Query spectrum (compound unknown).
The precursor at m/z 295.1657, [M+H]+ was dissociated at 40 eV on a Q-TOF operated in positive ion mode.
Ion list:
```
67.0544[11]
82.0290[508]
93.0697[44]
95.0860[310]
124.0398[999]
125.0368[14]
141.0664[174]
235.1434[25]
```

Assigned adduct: [M+H]+. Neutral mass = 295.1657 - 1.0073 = 294.1584 Da.
Got 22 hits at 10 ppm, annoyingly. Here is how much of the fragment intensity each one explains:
C15H22N2O4 +1.6 ppm, 100%
C13H27FN2S2 -5.3 ppm, 65%
C13H19FN6O -6.8 ppm, 99%
Going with C15H22N2O4 here - most fragments fit it, +1.6 ppm off, RDBE 6.
MS2 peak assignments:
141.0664 C6H9N2O2+, loss of C9H14O2
124.0398 C6H6NO2+, loss of C9H17NO2
95.0860 C7H11+, loss of C8H12N2O4
93.0697 C7H9+, loss of C8H14N2O4
82.0290 C4H4NO+, loss of C11H19NO3
Assigned: methyl 1-{[(3,5-dimethyl-1,2-oxazol-4-yl)formamido]methyl}cyclohexane-1-carboxylate / C15H22N2O4 / COC(=O)C1(CNC(=O)c2c(C)noc2C)CCCCC1
